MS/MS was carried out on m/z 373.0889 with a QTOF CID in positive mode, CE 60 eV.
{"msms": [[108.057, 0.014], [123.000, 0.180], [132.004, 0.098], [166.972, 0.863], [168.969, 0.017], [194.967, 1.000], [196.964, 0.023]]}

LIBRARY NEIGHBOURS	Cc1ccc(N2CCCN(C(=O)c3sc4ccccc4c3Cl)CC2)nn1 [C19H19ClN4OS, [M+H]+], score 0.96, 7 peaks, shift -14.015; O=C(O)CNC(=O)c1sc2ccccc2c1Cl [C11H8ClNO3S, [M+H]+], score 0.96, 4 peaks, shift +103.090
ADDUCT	[M+H]+
CANDIDATE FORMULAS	C9H19F3N2O8S (+0.5 ppm), C18H17ClN4OS (+1.2 ppm), C17H21ClO5S (+4.8 ppm), C19H15F2N2O2P (-6.2 ppm), C9H15F6N4O3P (+8.1 ppm); 159 CHNOPSFCl formulas within 10 ppm
FORMULA	C18H17ClN4OS
GROUPS	amide, benzene ring, thiophene, aryl chloride
SMILES	O=C(c1sc2ccccc2c1Cl)N1CCCN(c2cccnn2)CC1
